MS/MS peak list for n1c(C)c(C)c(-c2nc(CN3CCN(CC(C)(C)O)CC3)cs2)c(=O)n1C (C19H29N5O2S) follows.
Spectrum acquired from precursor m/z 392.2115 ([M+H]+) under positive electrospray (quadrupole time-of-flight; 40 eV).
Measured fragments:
abundant	234.0702 [C11H12N3OS+]
less abundant	140.1313 [C8H16N2+], 164.0827, 206.0753 [C10H12N3S+]
low abundance	97.0770 [C5H9N2+], 139.1236 [C8H15N2+], 203.0282 [C10H7N2OS+], 374.2020 [C19H28N5OS+], 392.2128 [C19H30N5O2S+]
